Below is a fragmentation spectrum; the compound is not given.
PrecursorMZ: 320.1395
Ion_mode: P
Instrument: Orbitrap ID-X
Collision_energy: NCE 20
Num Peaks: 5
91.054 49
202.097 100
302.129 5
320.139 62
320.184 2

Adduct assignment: [M+H]+. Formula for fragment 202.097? C11H12N3O+. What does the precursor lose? H2O (water) to 302.129. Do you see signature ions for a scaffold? 91.054 = benzyl/tropylium. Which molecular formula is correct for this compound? C19H17N3O2. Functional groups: amide, benzene ring, pyrimidine. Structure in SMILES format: c1cccc(CC(=O)Nc2cc(OCc3ccccc3)ncn2)c1.
